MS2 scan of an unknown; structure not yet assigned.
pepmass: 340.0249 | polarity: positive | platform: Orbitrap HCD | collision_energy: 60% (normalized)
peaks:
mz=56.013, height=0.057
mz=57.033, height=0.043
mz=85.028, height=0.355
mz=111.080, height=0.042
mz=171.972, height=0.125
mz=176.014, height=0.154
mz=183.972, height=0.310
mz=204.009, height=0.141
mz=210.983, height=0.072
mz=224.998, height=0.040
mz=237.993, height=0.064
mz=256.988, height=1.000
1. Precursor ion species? [M+H]+
2. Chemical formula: C14H11Cl2N3O3
3. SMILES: O=C1CC(NC(=O)c2cn(-c3ccc(Cl)c(Cl)c3)cn2)CO1
